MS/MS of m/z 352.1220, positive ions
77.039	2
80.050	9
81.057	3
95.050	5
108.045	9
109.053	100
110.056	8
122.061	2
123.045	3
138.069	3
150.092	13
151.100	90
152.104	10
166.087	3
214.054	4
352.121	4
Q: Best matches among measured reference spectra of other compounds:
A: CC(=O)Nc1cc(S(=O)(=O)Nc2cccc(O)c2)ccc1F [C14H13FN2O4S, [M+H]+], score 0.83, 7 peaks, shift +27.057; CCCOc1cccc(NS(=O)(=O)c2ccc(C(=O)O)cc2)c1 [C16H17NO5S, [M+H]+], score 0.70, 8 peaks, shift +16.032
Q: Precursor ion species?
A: [M+H]+
Q: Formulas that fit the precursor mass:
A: C12H24F3NO3S2 (-0.7 ppm), C17H21NO5S (+1.9 ppm), C19H18N3O2P (+3.0 ppm), C12H22ClF4N3S (-3.4 ppm), C16H24Cl2FNO2 (-5.9 ppm); 78 CHNOPSFCl formulas within 10 ppm
Q: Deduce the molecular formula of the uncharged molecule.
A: C17H21NO5S
Q: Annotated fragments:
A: 151.100 C9H13NO+; 150.092 C9H12NO+; 109.053 C6H7NO+
Q: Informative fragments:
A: 77.039 = phenyl
Q: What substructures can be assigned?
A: methoxy, aniline nitrogen, sulfonamide, benzene ring
Q: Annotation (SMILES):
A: CCCOc1ccccc1NS(=O)(=O)c1cc(OC)ccc1OC
Q: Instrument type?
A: Bruker timsTOF Pro 2
Q: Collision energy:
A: 20/40/60 eV combined
Q: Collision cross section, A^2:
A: 180.6
